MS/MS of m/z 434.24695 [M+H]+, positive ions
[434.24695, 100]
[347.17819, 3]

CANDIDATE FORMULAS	C23H35N3O3S (-0.6 ppm), C16H35N9OS2 (-2.1 ppm), C13H36N7O7P (-3.9 ppm), C23H32FN3O4 (+4.6 ppm); 48 CHNOPSFCl formulas within 5 ppm
FORMULA	C23H35N3O3S
FRAGMENTS	347.17819 C19H27N2O2S+
NEUTRAL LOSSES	C4H9NO (morpholine) to 347.17819
GROUPS	amide; tertiary amine; morpholine; thiophene
NAME	2-(AZEPANE-1-CARBONYL)-N-[3-(MORPHOLIN-4-YL)PROPYL]-4,5,6,7-TETRAHYDRO-1-BENZOTHIOPHENE-5-CARBOXAMIDE
SMILES	O=C(NCCCN1CCOCC1)C1CCc2sc(C(=O)N3CCCCCC3)cc2C1
INSTRUMENT	Orbitrap ID-X
COLLISION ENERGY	NCE 20%
